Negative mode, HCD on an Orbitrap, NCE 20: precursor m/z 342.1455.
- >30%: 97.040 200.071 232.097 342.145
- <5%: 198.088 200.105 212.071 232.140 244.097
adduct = [M-H]-
candidate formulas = C13H22ClN7O2 (+1.2 ppm), C18H21N3O4 (-1.3 ppm), C9H23FN7O4P (-1.6 ppm), C11H18FN9O3 (+3.2 ppm); 25 CHNOPSFCl formulas within 5 ppm
formula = C18H21N3O4
groups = ester; amide; methoxy; benzene ring; pyrazole
smiles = COC(=O)C(Cc1c[nH]n(C)c1=O)NC(=O)C1Cc2ccccc2C1
